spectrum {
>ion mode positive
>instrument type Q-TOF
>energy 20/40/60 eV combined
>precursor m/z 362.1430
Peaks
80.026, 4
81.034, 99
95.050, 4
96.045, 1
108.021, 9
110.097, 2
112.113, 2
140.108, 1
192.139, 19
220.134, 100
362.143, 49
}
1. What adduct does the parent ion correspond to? [M+H]+
2. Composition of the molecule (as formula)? C19H23NO4S
3. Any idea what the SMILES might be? O=C(c1ccc(CS(=O)(=O)c2ccccc2)o1)N1CCCCCCC1
